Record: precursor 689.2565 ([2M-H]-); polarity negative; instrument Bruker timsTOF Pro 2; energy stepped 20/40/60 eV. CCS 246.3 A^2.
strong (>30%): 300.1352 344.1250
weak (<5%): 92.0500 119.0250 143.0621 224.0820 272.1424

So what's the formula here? C17H19N3O5
Major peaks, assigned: 344.1250 C17H18N3O5-; 300.1352 C16H18N3O3-
Which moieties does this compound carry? carboxylic acid, amide, methoxy, benzene ring, morpholine, pyrazole
Any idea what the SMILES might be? COCC1CN(C(=O)c2cc(C(=O)O)nn2-c2ccccc2)CCO1
Library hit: 5-[2-(methoxymethyl)morpholine-4-carbonyl]-1-phenyl-1H-pyrazole-3-carboxylic acid
